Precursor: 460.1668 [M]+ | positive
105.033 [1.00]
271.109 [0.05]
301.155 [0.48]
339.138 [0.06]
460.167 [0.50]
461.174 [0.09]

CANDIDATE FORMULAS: C12H24F3N10O4P (+0.4 ppm), C23H28N2O6S (+1.2 ppm), C18H26ClF5N4O2 (+2.0 ppm), C13H29N6O10P (-2.0 ppm); 137 CHNOPSFCl formulas within 5 ppm
FORMULA: C23H28N2O6S
FRAGMENTS: 339.138 C16H23N2O4S+, 301.155 C17H21N2O3+, 271.109 C15H15N2O3+, 105.033 C7H5O+
RDBE: 11
GROUPS: amide; sulfone; benzene ring
SMILES: CCOc1cc(NC(=O)c2ccccc2)c(OCC)cc1NC(=O)CC1CCS(=O)(=O)C1
INSTRUMENT: Orbitrap ID-X
COLLISION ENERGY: NCE 20%
